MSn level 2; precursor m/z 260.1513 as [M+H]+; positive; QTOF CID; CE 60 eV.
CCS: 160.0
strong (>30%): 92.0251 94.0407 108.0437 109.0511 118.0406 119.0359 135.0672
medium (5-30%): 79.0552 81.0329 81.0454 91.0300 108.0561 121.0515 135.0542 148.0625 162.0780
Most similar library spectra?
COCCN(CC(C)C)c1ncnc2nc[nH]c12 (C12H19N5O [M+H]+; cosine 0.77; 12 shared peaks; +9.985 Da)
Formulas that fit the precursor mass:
C13H17N5O (+2.8 ppm), C11H22N3O2P (-3.6 ppm), C12H22ClN3O (-4.3 ppm), C13H25NS2 (+4.6 ppm), C7H19F2N5O3 (-6.1 ppm); 8 CHNOPSFCl formulas within 10 ppm
What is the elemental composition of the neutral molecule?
C13H17N5O
Please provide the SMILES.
c1nc(N2CCOCC3(CCC3)C2)c2[nH]cnc2n1
